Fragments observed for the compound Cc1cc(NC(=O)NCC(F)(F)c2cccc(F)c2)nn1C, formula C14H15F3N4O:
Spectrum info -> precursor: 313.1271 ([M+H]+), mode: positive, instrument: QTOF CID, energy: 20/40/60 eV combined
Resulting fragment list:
BIG PEAKS [30-100%] at m/z 138.067	273.115	293.122.
MID-SIZE PEAKS [5-30%] at m/z 109.045	110.072	136.056	313.128.
SMALL PEAKS [0-5%] at m/z 156.062.
Ion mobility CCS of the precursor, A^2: 174.1
